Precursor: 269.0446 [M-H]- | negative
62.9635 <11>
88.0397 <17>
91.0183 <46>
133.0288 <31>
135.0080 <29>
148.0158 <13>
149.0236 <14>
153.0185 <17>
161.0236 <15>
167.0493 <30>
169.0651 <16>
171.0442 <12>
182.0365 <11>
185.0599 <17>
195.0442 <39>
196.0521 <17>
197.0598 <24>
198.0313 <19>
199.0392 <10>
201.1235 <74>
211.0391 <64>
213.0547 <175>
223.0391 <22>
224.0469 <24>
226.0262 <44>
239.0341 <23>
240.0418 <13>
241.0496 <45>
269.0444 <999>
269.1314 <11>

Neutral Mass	270.0528
Formula	C15H10O5
Class	Phenylpropanoids and polyketides / Isoflavonoids
Smiles	O=c1c(-c2ccc(O)c(O)c2)coc2cc(O)ccc12
Name	3',4',7-Trihydroxyisoflavone
Main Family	Fabaceae
Instrument	Orbitrap ID-X
Collision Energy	NCE 20/60 merged
